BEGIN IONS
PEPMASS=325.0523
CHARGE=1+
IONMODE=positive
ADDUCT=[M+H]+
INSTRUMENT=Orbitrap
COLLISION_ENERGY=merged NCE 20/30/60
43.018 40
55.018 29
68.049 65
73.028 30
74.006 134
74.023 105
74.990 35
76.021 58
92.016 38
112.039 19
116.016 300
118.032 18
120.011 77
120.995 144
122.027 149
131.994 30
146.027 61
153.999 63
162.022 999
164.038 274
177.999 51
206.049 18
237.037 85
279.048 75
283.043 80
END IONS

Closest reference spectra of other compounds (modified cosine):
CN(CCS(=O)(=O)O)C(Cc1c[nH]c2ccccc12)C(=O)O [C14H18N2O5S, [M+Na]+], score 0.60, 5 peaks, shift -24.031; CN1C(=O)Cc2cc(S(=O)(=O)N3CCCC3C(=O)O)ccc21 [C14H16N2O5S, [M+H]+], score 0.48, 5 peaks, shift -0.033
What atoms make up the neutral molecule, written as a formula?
C10H16N2O6S2
Parent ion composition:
C10H17N2O6S2+
Substructures:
carboxylic acid, amide
Q: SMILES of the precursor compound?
CC(=O)NC(CSSCC(NC(C)=O)C(=O)O)C(=O)O
Compound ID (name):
N,N'-Diacetyl-L-cystine
